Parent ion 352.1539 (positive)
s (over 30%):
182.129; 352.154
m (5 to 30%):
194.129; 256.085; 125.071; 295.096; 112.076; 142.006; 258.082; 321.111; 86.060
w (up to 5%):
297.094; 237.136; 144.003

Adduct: [M+H]+
Candidate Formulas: C13H25N3O6S (+0.6 ppm), C16H22ClN5O2 (+1.2 ppm), C15H30NO2PS2 (+3.0 ppm), C16H27ClFNO2S (+8.9 ppm), C13H23ClF5N3 (-9.8 ppm); 57 CHNOPSFCl formulas within 10 ppm
Formula: C16H22ClN5O2
Smiles: C(=O)(NCC1OCCN(C)C1c1ccnn1C)c1cc(Cl)cn1C
Instrument: Bruker timsTOF Pro 2
Collision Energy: 20 eV
Ccs: 184.3
